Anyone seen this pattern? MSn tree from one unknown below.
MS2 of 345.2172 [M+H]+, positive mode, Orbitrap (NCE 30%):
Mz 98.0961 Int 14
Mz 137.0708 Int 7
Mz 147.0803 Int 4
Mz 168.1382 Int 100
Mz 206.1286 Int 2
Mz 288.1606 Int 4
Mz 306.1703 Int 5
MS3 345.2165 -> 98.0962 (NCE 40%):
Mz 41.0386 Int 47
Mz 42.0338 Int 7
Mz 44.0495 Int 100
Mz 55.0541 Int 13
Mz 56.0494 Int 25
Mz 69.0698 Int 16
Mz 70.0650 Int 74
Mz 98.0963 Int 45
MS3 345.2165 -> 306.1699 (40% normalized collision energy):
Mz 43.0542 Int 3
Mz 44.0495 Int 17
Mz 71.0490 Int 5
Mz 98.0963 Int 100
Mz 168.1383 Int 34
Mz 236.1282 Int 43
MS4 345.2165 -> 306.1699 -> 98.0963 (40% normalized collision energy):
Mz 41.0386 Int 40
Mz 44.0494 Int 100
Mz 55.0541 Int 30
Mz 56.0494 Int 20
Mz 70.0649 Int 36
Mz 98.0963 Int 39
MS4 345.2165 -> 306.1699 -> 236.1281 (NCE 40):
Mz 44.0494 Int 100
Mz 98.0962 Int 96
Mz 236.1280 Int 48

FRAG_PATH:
C20H29N2O3+ -(C14H17NO3)-> C6H12N+
Q: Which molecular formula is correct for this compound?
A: C20H28N2O3
Q: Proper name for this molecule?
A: 4-[(1-BUTANOYLPIPERIDIN-3-YL)METHOXY]-N-CYCLOPROPYLBENZAMIDE
Q: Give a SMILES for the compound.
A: CCCC(=O)N1CCCC(COc2ccc(C(=O)NC3CC3)cc2)C1
